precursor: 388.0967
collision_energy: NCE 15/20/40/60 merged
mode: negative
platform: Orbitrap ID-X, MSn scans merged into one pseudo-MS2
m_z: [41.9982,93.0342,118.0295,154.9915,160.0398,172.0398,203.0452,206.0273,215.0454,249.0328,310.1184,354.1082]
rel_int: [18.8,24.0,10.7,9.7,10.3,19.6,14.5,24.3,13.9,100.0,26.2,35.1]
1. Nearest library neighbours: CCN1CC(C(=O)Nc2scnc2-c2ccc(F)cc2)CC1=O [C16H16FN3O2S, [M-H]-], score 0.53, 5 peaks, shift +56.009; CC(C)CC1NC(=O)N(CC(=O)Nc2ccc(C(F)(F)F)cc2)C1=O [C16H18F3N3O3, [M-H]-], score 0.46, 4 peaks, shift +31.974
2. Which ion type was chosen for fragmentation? [M-H]-
3. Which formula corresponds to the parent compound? C18H19N3O5S
4. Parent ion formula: C18H18N3O5S-
5. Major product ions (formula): 354.1082 C18H16N3O5-; 310.1184 C17H16N3O3-; 249.0328 C11H9N2O3S-; 215.0454 C11H7N2O3-; 206.0273 C10H8NO2S-; 203.0452 C10H7N2O3-; 93.0342 C6H5O-; 41.9982 CNO-
6. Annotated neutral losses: H2S (hydrogen sulfide) to 354.1082
7. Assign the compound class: Lactams / Beta lactams
8. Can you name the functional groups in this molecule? carboxylic acid, amide, lactam, phenol, primary amine, thioether, benzene ring
9. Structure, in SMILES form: CC=CC1=C(C(=O)O)N2C(=O)C(NC(=O)C(N)c3ccc(O)cc3)C2SC1
10. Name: Cefprozil
